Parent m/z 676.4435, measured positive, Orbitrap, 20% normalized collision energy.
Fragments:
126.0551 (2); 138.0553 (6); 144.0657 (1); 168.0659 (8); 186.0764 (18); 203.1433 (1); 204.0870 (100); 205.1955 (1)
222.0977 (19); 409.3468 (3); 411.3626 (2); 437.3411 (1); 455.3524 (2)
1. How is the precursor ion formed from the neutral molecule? [M+H]+
2. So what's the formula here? C38H61NO9
3. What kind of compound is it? Prenol lipids / Terpene glycosides
4. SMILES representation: CC(=O)NC1C(OC2CCC3(C)C(CCC4(C)C3CC=C3C5CC(C)(C)CCC5(C(=O)O)C(O)CC34C)C2(C)C)OC(CO)C(O)C1O
